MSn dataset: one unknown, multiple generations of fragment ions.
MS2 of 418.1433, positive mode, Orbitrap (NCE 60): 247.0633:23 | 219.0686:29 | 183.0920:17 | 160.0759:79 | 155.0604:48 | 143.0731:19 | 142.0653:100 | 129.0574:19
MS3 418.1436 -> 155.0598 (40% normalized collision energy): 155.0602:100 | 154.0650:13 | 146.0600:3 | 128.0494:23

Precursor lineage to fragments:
C23H21ClN5O+ -(C13H14ClN3O)-> C10H7N2+
So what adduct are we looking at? [M+H]+. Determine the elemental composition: C23H20ClN5O. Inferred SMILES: Cc1nn(Cc2cccc(C(=O)NN=Cc3cccc4cccnc34)c2)c(C)c1Cl. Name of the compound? 3-[(4-chloro-3,5-dimethyl-1H-pyrazol-1-yl)methyl]-N'-(8-quinolinylmethylene)benzohydrazide.
